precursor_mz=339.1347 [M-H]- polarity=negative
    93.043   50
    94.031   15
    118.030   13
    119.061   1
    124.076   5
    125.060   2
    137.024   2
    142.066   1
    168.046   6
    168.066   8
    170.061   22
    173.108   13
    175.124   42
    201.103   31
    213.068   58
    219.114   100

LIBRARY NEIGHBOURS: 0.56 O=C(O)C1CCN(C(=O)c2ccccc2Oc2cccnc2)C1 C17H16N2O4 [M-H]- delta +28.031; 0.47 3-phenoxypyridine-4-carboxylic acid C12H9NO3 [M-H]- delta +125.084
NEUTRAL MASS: 340.1423
CANDIDATE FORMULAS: C19H20N2O4 (-1.0 ppm), C19H26ClFS (-2.4 ppm), C10H19F3N8S (+4.2 ppm); 65 CHNOPSFCl formulas within 10 ppm
FORMULA: C19H20N2O4
FRAGMENTS: 213.068 C12H9N2O2-; 201.103 C12H13N2O-; 170.061 C11H8NO-; 168.066 C8H10NO3-; 168.046 C11H6NO-; 124.076 C7H10NO-; 118.030 C7H4NO-; 94.031 C5H4NO-
SMILES: O=C(NC1CCC(C(=O)O)CC1)c1ccccc1Oc1cccnc1
INSTRUMENT: Bruker timsTOF Pro 2
COLLISION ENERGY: 40 eV
CCS: 179.2
